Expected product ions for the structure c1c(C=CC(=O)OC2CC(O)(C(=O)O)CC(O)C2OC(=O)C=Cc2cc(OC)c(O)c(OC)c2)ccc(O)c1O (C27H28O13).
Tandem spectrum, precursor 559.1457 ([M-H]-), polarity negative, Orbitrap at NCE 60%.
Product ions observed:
59.0134 4
67.0185 7
71.0134 6
93.0342 47
111.0085 2
111.0448 12
133.0291 2
137.0240 10
147.0449 3
149.0240 23
155.0346 6
161.0239 3
164.0475 32
173.0449 100
191.0554 3
223.0602 8
